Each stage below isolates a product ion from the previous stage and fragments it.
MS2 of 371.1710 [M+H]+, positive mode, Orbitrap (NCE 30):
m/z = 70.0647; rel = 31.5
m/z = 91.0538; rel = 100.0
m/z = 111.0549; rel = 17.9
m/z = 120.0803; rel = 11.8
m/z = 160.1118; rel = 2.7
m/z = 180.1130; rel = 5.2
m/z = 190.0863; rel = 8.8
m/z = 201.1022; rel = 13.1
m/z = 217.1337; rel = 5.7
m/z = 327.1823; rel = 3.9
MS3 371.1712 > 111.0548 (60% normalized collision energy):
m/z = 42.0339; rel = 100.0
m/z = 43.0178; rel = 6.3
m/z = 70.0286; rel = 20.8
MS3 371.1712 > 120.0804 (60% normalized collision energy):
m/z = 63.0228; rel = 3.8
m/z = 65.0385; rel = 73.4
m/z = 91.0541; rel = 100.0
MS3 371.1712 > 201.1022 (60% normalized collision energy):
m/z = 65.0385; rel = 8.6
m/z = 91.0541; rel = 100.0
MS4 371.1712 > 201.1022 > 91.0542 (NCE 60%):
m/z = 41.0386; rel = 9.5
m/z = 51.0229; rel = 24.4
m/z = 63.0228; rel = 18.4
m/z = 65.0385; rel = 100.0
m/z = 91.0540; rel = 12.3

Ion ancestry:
C19H23N4O4+ -(C14H16N2O3)-> C5H7N2O+
C19H23N4O4+ -(C11H13N3O4)-> C8H10N+
C19H23N4O4+ -(C7H10N2O3)-> C12H13N2O+ -(C5H6N2O)-> C7H7+
{"formula": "C19H22N4O4", "smiles": "Cc1nccc(OC2CCN(C(=O)CNC(=O)OCc3ccccc3)C2)n1"}
